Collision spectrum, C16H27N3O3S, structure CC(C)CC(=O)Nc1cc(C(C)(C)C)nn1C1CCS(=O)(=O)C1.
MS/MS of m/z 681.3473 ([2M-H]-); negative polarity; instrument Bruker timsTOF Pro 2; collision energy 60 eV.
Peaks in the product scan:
> [138.1031, 12]
> [138.1068, 5]
> [164.0832, 5]
> [222.1607, 100]
CCS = 265.4
